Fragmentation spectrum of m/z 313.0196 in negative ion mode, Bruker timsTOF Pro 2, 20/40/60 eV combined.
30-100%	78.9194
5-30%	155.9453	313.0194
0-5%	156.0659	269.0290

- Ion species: [M-H]-
- What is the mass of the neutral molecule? 314.0266
- Molecular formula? C12H15BrN2O3
- Marker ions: 78.9194 = bromide
- Name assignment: (2S)-2-[(3-bromopyridin-4-yl)formamido]-4-methylpentanoic acid
- Annotated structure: CC(C)CC(NC(=O)c1ccncc1Br)C(=O)O
